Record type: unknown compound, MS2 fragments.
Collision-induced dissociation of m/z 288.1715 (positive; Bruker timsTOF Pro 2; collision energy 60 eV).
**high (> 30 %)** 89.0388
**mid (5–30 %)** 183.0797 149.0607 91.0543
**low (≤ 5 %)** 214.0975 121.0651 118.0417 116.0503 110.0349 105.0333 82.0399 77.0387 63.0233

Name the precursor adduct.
[M+H]+
Elemental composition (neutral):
C16H21N3O2
2D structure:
COCc1ccc(C(=O)Nc2ccnn2CC(C)C)cc1
